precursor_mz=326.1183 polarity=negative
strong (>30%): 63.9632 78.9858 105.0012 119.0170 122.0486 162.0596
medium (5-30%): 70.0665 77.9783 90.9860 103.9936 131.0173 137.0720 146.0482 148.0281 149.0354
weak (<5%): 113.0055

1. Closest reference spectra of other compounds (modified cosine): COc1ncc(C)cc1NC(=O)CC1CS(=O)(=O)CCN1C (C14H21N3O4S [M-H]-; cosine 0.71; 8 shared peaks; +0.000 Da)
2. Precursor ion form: [M-H]-
3. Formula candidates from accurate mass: C14H21N3O4S (+0.9 ppm), C22H17NO2 (-1.1 ppm), C10H20F2N5O3P (-4.9 ppm); 50 CHNOPSFCl formulas within 10 ppm
4. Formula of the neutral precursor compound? C14H21N3O4S
5. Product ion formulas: 162.0596 C6H12NO2S-; 149.0354 C7H5N2O2-; 137.0720 C7H9N2O-; 122.0486 C6H6N2O-; 119.0170 C4H7O2S-; 105.0012 C3H5O2S-; 78.9858 CH3O2S-; 63.9632 O2S-
6. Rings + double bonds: 6
7. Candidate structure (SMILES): COc1ccc(NC(=O)CC2CS(=O)(=O)CCN2C)c(C)n1
8. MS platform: Bruker timsTOF Pro 2
9. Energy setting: 40 eV
10. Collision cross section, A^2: 179.6
